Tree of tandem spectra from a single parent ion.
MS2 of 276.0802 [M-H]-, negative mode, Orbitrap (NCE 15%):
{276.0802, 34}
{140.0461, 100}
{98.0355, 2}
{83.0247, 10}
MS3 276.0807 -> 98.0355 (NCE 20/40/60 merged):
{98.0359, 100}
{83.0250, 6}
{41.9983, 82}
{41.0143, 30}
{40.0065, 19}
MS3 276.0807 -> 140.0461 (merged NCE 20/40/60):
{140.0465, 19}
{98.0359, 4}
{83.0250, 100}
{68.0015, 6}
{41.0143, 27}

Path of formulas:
C13H14N3O2S- -(C10H10OS)-> C3H4N3O-
C13H14N3O2S- -(C8H8S)-> C5H6N3O2-
{"formula": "C13H15N3O2S", "smiles": "c1ccc(C2(C)SC(NC(C)=O)=NN2C(C)=O)cc1"}
